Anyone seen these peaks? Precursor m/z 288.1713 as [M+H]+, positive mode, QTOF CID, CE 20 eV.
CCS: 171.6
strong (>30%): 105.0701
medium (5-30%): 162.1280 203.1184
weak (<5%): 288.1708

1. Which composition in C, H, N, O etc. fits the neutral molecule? C16H21N3O2
2. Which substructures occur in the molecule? amide; tertiary amine; benzene ring
3. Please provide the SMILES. Cc1ccc(CN(C)C(C)C(=O)Nc2cc(C)no2)cc1
4. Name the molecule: N-(3-methyl-1,2-oxazol-5-yl)-2-{methyl[(4-methylphenyl)methyl]amino}propanamide
